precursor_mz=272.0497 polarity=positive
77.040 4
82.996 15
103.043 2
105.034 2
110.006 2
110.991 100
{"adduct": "[M+H]+", "candidate_formulas": "C13H9N3O2S (+3.2 ppm), C8H9F4N3OS (+8.0 ppm), C10H13N3O2S2 (-9.2 ppm); 33 CHNOPSFCl formulas within 10 ppm", "formula": "C13H9N3O2S", "precursor_ion": "C13H10N3O2S+", "fragments": "110.991 C5H3OS+; 82.996 C4H3S+; 77.040 C6H5+", "diagnostic_ions": "77.040 = phenyl", "smiles": "O=C(Nc1nonc1-c1ccccc1)c1cccs1", "instrument": "Bruker timsTOF Pro 2", "collision_energy": "60 eV", "ccs": "155.5"}
